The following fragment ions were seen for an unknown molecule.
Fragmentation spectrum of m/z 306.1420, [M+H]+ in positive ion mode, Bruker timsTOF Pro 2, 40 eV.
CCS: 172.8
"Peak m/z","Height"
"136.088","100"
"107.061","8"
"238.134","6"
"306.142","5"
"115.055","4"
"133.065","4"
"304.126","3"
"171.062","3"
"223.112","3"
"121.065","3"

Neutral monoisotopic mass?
305.1340
Fragment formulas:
238.134 C15H16N3+, 171.062 C9H9F2O+, 133.065 C9H9O+, 115.055 C9H7+, 107.061 C6H7N2+
The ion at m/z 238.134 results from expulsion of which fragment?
CH2F2O
Which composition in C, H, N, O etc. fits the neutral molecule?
C16H17F2N3O
Assigned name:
7-(difluoromethoxy)-2-(4,6-dimethylpyrimidin-2-yl)-1,2,3,4-tetrahydroisoquinoline
Suggested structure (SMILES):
Cc1cc(C)nc(N2CCc3ccc(OC(F)F)cc3C2)n1
